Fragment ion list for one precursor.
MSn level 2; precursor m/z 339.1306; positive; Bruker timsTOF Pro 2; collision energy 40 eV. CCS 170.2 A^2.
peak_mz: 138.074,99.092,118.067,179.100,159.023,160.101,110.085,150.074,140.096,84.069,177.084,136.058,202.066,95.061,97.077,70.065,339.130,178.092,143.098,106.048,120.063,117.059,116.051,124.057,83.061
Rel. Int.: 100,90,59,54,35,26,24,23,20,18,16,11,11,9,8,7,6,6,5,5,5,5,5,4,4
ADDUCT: [M+H]+
FORMULA: C12H20F2N4O3S
NAME: 3-{4-[(1,2-dimethyl-1H-imidazol-4-yl)sulfonyl]piperazin-1-yl}-2,2-difluoropropan-1-ol
SMILES: Cc1nc(S(=O)(=O)N2CCN(CC(F)(F)CO)CC2)cn1C
